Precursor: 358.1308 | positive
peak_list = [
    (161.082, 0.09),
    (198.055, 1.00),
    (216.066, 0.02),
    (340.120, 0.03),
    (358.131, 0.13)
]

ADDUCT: [M+H]+
FORMULA: C20H15N5O2
FRAGMENTS: 340.120 C20H14N5O+; 198.055 C12H8NO2+; 161.082 C8H9N4+
NEUTRAL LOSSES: H2O (water) to 340.120
SMILES: O=C(Nc1ccc(-c2nnc[nH]2)cc1)c1ccc(-c2ccccc2)[nH]c1=O
INSTRUMENT: Bruker timsTOF Pro 2
COLLISION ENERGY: 20 eV
CCS: 196.4
